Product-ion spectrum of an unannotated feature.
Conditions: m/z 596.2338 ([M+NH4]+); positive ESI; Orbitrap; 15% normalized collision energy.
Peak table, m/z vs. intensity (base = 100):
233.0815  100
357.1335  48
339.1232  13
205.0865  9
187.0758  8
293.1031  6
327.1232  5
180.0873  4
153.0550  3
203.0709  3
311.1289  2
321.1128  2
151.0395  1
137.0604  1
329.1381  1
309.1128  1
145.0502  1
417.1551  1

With [M+NH4]+ as the ion type, we get M = 596.2338 - 18.0338 = 578.2000.
Exam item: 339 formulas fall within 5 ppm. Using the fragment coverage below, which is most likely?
C28H34O13 +0.1 ppm, 98%
C30H37ClFO6P -0.1 ppm, 99%
C22H33ClF2N8O4S -0.4 ppm, 100%
C22H27FN10O8 +0.4 ppm, 100%
Parsimony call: C28H34O13 (+0.1 ppm, RDBE 12) beats C22H27FN10O8, which covers the fragments equally but needs more heteroatom kinds.
Key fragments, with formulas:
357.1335 C20H21O6+, loss of C8H17NO7
339.1232 C20H19O5+, loss of C8H19NO8
327.1232 C19H19O5+, loss of C9H19NO8
293.1031 C15H17O6+, loss of C13H21NO7
233.0815 C13H13O4+, loss of C15H25NO9
205.0865 C12H13O3+, loss of C16H25NO10
187.0758 C12H11O2+, loss of C16H27NO11
Compound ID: 8-Hydroxypinoresinol-acetat; molecular formula C28H34O13; SMILES COc1cc(C2OCC3(OC(C)=O)C(c4ccc(OC5OC(CO)C(O)C(O)C5O)c(OC)c4)OCC23)ccc1O
Biosynthetic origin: Shikimates and Phenylpropanoids / Lignans / Furofuranoid lignans
Anyone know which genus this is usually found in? Olea
